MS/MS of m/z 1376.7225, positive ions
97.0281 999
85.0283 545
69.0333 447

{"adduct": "[M+NH4]+", "formula": "C67H106O28", "class": "Terpene glycosides", "smiles": "C=CC(C)(O)CCC=C(C)C(=O)OC1CC2(C(=O)O)CCC3(C)C(=CCC4C5(C)CCC(OC6OC(COC7OCC(O)C(O)C7O)C(O)C(OC7OCC(O)C(O)C7O)C6OC6OC(CO)C(O)C(O)C6OC6OCC(O)C(O)C6O)C(C)(C)C5CCC43C)C2CC1(C)C", "instrument": "Orbitrap ID-X", "collision_energy": "NCE 60"}
